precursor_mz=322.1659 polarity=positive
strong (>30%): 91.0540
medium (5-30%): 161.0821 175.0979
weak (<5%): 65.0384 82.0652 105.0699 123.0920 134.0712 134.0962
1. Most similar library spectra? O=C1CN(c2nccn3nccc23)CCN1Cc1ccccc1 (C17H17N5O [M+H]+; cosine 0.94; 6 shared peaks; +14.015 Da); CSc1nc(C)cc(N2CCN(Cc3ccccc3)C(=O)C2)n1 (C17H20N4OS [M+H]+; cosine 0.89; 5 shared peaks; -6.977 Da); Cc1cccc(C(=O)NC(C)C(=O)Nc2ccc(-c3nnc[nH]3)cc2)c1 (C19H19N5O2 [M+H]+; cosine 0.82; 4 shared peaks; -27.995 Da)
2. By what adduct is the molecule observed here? [M+H]+
3. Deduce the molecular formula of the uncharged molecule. C18H19N5O
4. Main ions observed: 175.0979 C9H11N4+; 161.0821 C8H9N4+; 91.0540 C7H7+
5. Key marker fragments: 91.0540 = benzyl/tropylium
6. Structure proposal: Cn1c(N2CCN(Cc3ccccc3)C(=O)C2)nc2cccnc21
7. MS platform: Orbitrap ID-X
8. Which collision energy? NCE 60
